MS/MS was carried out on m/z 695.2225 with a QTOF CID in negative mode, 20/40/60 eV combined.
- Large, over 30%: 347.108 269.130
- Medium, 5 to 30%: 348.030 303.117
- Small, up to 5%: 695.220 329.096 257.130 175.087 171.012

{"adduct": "[2M-H]-", "neutral_mass": "348.1144", "formula": "C17H20N2O4S", "smiles": "O=C(CC1(C(=O)O)CCSC1)Nc1cccc(N2CCCC2=O)c1", "name": "3-({[3-(2-oxopyrrolidin-1-yl)phenyl]carbamoyl}methyl)thiolane-3-carboxylic acid"}
